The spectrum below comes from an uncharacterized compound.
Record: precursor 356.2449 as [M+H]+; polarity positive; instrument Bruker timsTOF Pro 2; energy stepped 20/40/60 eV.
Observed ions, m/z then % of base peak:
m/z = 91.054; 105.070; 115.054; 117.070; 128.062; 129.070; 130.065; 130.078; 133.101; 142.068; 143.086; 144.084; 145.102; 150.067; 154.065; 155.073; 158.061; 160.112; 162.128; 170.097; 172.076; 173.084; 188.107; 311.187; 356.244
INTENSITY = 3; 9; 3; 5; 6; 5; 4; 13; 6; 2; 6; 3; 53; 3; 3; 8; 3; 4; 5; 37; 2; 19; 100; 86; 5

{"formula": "C20H29N5O", "groups": "tertiary amine; urea; benzene ring; pyrazole", "smiles": "Cc1cc(C)c2c(c1)CN(C(=O)NCC(c1cnn(C)c1)N(C)C)CC2"}
